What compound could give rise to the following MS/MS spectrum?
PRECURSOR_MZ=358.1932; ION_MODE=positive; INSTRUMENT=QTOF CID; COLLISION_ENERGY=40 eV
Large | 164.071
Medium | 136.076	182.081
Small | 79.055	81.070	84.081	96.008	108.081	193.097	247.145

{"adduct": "[M+H]+", "fragments": "193.097 C10H13N2O2+; 164.071 C9H10NO2+; 136.076 C8H10NO+", "formula": "C20H24FN3O2", "smiles": "O=C(c1coc(C2CCCC2)n1)N1CCC(Nc2ccc(F)cc2)CC1"}
